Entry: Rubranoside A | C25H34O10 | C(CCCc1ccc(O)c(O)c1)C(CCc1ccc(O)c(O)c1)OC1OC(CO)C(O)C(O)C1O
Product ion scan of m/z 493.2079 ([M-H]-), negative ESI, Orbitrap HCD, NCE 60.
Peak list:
MAJOR (30-100%): 59.013 [C2H3O2-],108.021 [C6H4O2-],122.037 [C7H6O2-],313.143 [C19H21O4-],331.153 [C19H23O5-]
MODERATE (5-30%): 71.013 [C3H3O2-],109.029 [C6H5O2-],135.045 [C8H7O2-],137.060 [C8H9O2-],191.107 [C12H15O2-],193.086 [C11H13O3-],303.158 [C18H23O4-]
